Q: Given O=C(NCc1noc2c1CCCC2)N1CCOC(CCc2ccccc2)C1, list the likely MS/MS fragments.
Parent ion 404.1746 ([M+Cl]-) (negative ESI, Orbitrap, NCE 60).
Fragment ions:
intense (> 30 %): 41.998 [CNO-] / 61.988 / 131.061
